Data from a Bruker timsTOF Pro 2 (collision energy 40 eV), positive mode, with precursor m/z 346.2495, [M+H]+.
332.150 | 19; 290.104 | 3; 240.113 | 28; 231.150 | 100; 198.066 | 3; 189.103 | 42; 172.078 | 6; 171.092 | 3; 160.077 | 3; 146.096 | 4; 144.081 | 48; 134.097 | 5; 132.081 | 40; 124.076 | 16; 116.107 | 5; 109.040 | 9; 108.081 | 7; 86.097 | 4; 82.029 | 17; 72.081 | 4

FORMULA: C20H31N3O2
GROUPS: lactam; alcohol; tertiary amine; aniline nitrogen; benzene ring; piperidine
SMILES: N(c1ccccc1CN1CCC(CO)CC1)C1CCN(C(C)C)C1=O
